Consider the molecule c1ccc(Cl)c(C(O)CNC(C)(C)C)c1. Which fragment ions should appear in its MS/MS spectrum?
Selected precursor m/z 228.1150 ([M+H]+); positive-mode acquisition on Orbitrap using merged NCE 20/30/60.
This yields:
57.070=10 "C4H9+"
91.054=16 "C7H7+"
117.057=3 "C8H7N+"
118.065=26 "C8H8N+"
119.073=39 "C8H9N+"
154.042=100 "C8H9ClN+"
172.052=17 "C8H11ClNO+"
228.115=14 "C12H19ClNO+"
